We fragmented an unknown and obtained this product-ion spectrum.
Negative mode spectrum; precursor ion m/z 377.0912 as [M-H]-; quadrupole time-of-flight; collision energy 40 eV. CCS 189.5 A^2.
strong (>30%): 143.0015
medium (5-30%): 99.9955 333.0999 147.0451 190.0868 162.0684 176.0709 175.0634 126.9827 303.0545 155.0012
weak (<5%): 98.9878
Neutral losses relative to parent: CO2 (carbon dioxide) to 333.0999. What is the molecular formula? C18H19ClN2O5. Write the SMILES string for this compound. COc1cc2c(cc1OC)C(CC(=O)O)N(C(=O)c1cc(Cl)c[nH]1)CC2.
